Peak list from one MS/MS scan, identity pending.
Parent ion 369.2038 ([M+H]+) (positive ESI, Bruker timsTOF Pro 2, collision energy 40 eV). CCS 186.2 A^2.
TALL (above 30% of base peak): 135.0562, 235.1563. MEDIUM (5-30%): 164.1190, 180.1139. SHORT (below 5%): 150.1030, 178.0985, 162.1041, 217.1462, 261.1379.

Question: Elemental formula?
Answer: C19H24N6O2
Question: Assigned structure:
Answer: Cc1cc(NC(=O)N2CCOC(c3ccnc(N4CCCC4)n3)C2)ccn1
Question: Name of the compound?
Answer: N-(2-methylpyridin-4-yl)-2-[2-(pyrrolidin-1-yl)pyrimidin-4-yl]morpholine-4-carboxamide
